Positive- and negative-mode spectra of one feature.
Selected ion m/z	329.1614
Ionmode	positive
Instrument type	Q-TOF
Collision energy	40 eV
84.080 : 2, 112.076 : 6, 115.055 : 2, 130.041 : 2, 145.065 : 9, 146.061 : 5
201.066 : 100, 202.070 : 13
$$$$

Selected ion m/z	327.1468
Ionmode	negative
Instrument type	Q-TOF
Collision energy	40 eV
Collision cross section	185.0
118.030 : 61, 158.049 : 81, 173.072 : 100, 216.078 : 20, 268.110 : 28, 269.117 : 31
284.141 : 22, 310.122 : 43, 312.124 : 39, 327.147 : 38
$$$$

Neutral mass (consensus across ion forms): 328.1541 from 329.1614 as [M+H]+, 328.1541 from 327.1468 as [M-H]-
formula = C17H20N4O3
fragments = from the [M-H]- precursor, 312.124 C16H16N4O3-; 310.122 C17H16N3O3-; 173.072 C10H9N2O-; 158.049 C9H6N2O-; 118.030 C7H4NO-
name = 1-[3-(3-methoxyphenyl)-1H-pyrazole-5-carbonyl]piperidine-4-carboxamide
smiles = COc1cccc(-c2cc(C(=O)N3CCC(C(N)=O)CC3)[nH]n2)c1
